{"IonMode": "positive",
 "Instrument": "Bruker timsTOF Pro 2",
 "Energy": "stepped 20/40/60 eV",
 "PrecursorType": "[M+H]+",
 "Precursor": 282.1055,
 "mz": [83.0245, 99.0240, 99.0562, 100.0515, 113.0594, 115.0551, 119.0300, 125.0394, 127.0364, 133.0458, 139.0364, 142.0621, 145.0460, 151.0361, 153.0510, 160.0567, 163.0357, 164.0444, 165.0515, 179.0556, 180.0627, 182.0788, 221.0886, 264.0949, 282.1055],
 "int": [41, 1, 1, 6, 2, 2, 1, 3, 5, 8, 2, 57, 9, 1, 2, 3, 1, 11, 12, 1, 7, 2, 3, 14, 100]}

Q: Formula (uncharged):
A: C13H13F2N3O2
Q: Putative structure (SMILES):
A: Cc1nnc(N2CC(O)CC2c2cc(F)ccc2F)o1
